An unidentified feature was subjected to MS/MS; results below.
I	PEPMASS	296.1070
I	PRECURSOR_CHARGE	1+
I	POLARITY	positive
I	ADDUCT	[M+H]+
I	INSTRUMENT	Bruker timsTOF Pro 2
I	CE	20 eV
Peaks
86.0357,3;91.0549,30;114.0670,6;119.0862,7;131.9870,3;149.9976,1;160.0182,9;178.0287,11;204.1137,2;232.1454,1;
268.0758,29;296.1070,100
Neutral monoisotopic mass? 295.0991. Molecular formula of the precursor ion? C13H18N3O3S+. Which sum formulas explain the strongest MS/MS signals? 268.0758 C11H14N3O3S+, 131.9870 C2H2N3O2S+, 119.0862 C9H11+, 114.0670 C4H8N3O+, 91.0549 C7H7+, 86.0357 C2H4N3O+. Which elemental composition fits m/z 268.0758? C11H14N3O3S+. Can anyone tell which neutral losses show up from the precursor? C2H4 (ethylene) to 268.0758. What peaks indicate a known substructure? 91.0549 = benzyl/tropylium. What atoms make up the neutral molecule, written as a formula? C13H17N3O3S. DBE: 7. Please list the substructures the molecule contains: phenol, benzene ring. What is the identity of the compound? 4-ethyl-5-(3-phenylpropanesulfonyl)-4H-1,2,4-triazol-3-ol. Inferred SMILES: CCn1c(O)nnc1S(=O)(=O)CCCc1ccccc1.
